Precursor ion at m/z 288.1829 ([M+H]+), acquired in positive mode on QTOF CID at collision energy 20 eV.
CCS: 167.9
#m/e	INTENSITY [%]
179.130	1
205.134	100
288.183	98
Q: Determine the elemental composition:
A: C15H21N5O
Q: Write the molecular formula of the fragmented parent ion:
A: C15H22N5O+
Q: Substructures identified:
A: methoxy; tertiary amine; pyridine; piperidine
Q: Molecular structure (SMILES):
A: COc1ccnc(CN2CCCCC2c2n[nH]c(C)n2)c1
